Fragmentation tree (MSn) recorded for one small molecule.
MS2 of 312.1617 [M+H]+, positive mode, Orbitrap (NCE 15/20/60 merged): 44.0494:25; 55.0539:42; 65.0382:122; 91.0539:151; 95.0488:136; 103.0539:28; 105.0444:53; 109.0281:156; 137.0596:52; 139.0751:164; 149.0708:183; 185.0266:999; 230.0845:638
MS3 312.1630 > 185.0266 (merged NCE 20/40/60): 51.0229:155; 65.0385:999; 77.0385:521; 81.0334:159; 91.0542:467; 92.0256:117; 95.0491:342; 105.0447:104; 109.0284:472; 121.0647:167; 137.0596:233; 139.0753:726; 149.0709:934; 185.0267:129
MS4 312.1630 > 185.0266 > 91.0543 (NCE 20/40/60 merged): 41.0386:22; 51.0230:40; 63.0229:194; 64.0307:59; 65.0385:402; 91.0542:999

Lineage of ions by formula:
C16H26NO3S+ -(C8H17N)-> C8H9O3S+ -(CH2O3S)-> C7H7+
Candidate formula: C16H25NO3S. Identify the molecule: cyclohexyl[(4-ethoxyphenyl)sulfonyl]ethylamine. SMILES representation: O=S(=O)(c1ccc(OCC)cc1)N(CC)C1CCCCC1.
